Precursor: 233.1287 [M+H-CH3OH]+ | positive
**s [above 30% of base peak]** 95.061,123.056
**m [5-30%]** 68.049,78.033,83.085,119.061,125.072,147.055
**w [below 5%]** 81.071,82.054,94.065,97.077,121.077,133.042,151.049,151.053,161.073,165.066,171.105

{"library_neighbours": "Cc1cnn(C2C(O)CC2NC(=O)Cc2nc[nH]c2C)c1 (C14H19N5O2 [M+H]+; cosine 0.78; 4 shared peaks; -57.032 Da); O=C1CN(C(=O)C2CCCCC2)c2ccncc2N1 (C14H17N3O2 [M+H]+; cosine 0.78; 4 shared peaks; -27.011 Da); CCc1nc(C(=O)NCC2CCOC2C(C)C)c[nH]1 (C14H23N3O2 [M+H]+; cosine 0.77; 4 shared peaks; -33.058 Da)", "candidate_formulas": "C14H20N2O3 (+0.9 ppm), C7H20N8OS (-1.7 ppm), C9H21ClN6O (+4.2 ppm); 12 CHNOPSFCl formulas within 10 ppm", "formula": "C14H20N2O3", "smiles": "COC(=O)c1[nH]c(C)cc1NC(=O)CC1CCCC1", "instrument": "Bruker timsTOF Pro 2", "collision_energy": "40 eV", "ccs": "154.7"}
